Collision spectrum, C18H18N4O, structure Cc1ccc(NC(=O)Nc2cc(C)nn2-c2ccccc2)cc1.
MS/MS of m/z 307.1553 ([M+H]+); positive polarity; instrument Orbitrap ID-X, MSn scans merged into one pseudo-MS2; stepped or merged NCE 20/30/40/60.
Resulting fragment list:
mz	int [%]
200.0817	100
174.1025	96
106.0650	33
307.1552	27
131.0603	16
133.0759	15
77.0385	10
117.0572	8
79.0542	8
159.0552	8
42.0339	7
104.0494	7
93.0572	7
92.0494	6
65.0385	6
95.0490	6
